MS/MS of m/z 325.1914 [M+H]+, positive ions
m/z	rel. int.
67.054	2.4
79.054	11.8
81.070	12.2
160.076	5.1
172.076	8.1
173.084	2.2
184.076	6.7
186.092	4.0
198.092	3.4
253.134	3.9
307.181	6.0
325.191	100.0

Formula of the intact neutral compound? C20H24N2O2. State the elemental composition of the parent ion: C20H25N2O2+. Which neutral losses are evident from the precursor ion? H2O (water) to 307.181. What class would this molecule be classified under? Cinchona alkaloids. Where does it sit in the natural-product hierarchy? Alkaloids / Tryptophan alkaloids. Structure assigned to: 6'-Methoxycinchonan-9-ol. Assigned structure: C=CC1CN2CCC1CC2C(O)c1ccnc2ccc(OC)cc12. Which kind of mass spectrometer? Orbitrap ID-X. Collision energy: merged NCE 20/45/60.
